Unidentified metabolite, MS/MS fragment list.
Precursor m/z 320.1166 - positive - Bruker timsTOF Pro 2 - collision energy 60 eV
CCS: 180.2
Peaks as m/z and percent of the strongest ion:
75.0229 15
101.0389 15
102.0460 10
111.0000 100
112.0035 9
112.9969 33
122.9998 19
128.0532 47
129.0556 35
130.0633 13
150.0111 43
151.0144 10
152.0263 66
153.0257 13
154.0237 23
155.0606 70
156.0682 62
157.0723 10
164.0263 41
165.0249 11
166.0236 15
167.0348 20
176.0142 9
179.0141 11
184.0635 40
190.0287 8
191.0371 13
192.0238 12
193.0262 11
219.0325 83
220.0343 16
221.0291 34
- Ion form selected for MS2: [M+H]+
- Chemical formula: C16H18ClN3O2
- 2D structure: Cc1c(C(=O)NCC2CCOC2)cnn1-c1cccc(Cl)c1
